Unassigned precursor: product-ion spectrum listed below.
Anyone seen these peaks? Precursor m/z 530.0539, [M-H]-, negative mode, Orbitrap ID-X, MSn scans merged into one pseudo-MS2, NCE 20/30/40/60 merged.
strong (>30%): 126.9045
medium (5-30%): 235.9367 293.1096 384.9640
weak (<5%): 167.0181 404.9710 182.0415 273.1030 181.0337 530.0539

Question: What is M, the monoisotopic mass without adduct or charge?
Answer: 531.0631
Question: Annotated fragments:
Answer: 235.9367 C6H4FIN-; 126.9045 I-
Question: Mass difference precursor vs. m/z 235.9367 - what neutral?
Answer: C15H16F2N2O2
Question: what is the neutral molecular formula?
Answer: C21H21F3IN3O2
Question: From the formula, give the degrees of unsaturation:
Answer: 11
Question: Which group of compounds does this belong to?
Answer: Benzoic acids and derivatives
Question: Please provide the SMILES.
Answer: O=C(c1ccc(F)c(F)c1Nc1ccc(I)cc1F)N1CC(O)(C2CCCCN2)C1
Question: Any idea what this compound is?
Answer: Cobimetinib
